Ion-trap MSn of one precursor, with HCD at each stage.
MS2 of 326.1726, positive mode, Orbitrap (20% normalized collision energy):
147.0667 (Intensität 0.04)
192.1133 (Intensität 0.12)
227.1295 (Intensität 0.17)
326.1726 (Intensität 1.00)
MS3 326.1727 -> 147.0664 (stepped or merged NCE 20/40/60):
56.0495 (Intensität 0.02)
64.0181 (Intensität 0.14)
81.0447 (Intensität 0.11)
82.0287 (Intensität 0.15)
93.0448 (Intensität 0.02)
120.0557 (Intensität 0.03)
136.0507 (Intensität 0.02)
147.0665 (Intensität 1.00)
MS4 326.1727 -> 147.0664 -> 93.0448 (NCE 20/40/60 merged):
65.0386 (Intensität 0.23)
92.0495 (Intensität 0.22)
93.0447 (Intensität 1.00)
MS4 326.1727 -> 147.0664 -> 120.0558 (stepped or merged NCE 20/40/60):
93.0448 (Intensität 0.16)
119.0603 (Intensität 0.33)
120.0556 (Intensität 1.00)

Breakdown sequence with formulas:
C16H20N7O+ -(C9H13N3O)-> C7H7N4+ -(C2H2N2)-> C5H5N2+
C16H20N7O+ -(C9H13N3O)-> C7H7N4+ -(CHN)-> C6H6N3+
{"adduct": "[M+H]+", "formula": "C16H19N7O", "smiles": "Cn1c(C2C(C3CC3)CCN2c2ncnn3cccc23)n[nH]c1=O"}
